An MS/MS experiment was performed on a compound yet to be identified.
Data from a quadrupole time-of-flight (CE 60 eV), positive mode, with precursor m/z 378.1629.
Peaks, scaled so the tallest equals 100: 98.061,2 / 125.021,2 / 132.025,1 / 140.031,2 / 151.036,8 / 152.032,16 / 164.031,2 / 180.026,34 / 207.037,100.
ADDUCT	[M+H]+
FORMULA	C19H21F2N3O3
SMILES	c1(-c2nn(C(C)(C)C)cc2C(=O)N2CCC(C(=O)O)C2)ccc(F)cc1F
